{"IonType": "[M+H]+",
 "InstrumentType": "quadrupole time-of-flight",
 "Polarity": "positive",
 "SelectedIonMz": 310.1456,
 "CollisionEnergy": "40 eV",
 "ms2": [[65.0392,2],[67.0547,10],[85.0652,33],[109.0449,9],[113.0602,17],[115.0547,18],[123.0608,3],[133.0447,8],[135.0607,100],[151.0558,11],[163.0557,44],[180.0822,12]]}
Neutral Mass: 309.1376
Candidate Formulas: C9H17F6N5 (-1.6 ppm), C17H16FN5 (-2.1 ppm), C16H20FNO4 (+2.2 ppm), C14H25F2NS2 (-4.3 ppm), C16H21ClFN3 (-8.0 ppm); 29 CHNOPSFCl formulas within 10 ppm
Formula: C16H20FNO4
Smiles: c1(F)cccc(CC(CNC(=O)C2CCCOC2)C(=O)O)c1
